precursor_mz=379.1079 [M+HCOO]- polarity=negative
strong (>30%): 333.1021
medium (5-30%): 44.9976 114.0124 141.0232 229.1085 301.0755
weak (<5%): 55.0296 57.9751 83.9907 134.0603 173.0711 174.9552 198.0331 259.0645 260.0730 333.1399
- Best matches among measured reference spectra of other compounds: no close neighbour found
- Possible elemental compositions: C15H18N4O3S (-0.8 ppm), C13H20FN2O5P (+0.9 ppm), C11H22F3N2O2PS (+1.6 ppm), C10H21F3N4OS2 (-3.6 ppm); 39 CHNOPSFCl formulas within 5 ppm
- Give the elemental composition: C15H18N4O3S
- List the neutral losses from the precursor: CH2O2 (formic acid from the adduct) to 333.1021
- Putative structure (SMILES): COC(=O)CSc1nnc(CNC(=O)c2cccc(C)c2)n1C
- Instrument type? Orbitrap ID-X
- Collision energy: merged NCE 15/20/60
